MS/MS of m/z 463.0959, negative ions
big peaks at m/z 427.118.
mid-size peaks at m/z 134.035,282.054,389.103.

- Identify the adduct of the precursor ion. [M-H]-
- Neutral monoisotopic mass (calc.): 464.1031
- Formulas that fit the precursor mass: C22H18Cl2N8 (+0.1 ppm), C18H22ClF5O6 (+1.4 ppm), C18H19ClFN8O2P (-2.0 ppm), C28H20N2OS2 (+3.2 ppm); 201 CHNOPSFCl formulas within 5 ppm
- What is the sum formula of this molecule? C22H18Cl2N8
- Annotate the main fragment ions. 427.118 C22H16ClN8-
- Losses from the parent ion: ClH (hydrogen chloride) to 427.118
- What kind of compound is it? Organoheterocyclic compounds > Diazines > Pyrimidines and pyrimidine derivatives
- Molecular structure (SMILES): Cc1cnc(-c2cnc(NCCNc3ccc(C#N)cn3)nc2-c2ccc(Cl)cc2Cl)[nH]1
- MS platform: Orbitrap ID-X
- Energy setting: 20% (normalized)
